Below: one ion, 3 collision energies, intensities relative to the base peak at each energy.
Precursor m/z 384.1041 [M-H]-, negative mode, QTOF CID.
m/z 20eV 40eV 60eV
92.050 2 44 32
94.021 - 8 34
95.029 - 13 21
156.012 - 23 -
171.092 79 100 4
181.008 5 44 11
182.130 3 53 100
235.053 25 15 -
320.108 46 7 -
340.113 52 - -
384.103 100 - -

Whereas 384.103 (C16H19FN3O5S-) is the most intense fragment under gentle conditions, 182.130 (C9H16N3O-) prevails under harsh ones.
- Anyone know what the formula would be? C16H20FN3O5S
- 2D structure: CC(C)N1C(=O)NC2CN(S(=O)(=O)c3ccc(C(=O)O)cc3F)CCC21
